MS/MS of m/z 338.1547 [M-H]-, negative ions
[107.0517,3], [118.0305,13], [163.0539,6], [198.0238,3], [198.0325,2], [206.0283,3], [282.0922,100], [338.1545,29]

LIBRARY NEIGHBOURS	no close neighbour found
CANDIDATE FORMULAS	C16H25N3O3S (+0.9 ppm), C9H25N9OS2 (-1.1 ppm), C12H27ClN5O2P (+8.5 ppm); 40 CHNOPSFCl formulas within 10 ppm
FORMULA	C16H25N3O3S
PRECURSOR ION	C16H24N3O3S-
SMILES	COc1ccc(C(NS(=O)(=O)N2CCN(C)CC2)C2CC2)cc1
INSTRUMENT	Bruker timsTOF Pro 2
COLLISION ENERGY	40 eV
CCS	180.7
